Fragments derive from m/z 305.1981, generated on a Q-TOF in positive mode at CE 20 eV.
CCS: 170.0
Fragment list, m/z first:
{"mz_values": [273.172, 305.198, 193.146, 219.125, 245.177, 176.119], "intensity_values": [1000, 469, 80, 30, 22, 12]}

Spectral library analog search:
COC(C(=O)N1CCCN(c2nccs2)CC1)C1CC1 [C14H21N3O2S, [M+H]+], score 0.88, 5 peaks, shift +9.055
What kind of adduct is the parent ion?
[M+H]+
Uncharged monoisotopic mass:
304.1899
Elemental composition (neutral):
C16H24N4O2
What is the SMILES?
COC(C(=O)N1CCCC(c2nnc3n2CCC3)C1)C1CC1
